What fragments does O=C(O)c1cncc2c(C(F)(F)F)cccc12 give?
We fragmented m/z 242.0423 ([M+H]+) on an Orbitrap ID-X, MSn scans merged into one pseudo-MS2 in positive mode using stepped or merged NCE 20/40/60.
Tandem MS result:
"57.013","10"
"75.023","10"
"81.013","11"
"89.039","16"
"90.046","12"
"117.057","31"
"131.029","30"
"151.035","74"
"158.040","49"
"176.031","25"
"178.046","60"
"186.053","43"
"196.037","27"
"198.053","50"
"214.048","45"
"242.042","100"
